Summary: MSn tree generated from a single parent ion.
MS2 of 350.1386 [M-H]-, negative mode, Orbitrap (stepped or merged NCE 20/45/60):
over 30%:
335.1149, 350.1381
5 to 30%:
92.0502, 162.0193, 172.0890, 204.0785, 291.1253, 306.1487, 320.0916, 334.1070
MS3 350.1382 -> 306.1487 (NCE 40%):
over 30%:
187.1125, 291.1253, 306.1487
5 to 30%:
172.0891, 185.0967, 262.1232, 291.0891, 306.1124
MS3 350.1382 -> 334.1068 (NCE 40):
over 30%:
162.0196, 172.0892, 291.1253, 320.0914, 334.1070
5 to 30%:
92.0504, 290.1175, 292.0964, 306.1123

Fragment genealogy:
C21H20NO4- -(CO2)-> C20H20NO2-
C21H20NO4- -(CH4)-> C20H16NO4-
{"formula": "C21H21NO4", "smiles": "CC1(C)C(=O)C(C)(C)c2cc(C(=O)Nc3ccc(C(=O)O)cc3)ccc21"}
